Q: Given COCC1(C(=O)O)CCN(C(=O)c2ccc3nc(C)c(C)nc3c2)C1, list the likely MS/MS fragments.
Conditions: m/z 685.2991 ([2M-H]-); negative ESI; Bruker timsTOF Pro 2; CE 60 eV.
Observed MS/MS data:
75.008 = 6, 108.046 = 11 <C6H6NO->, 157.079 = 90 <C10H9N2->, 213.089 = 9, 266.129 = 100 <C16H16N3O->, 298.157 = 34 <C17H20N3O2->
Collision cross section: 250.3
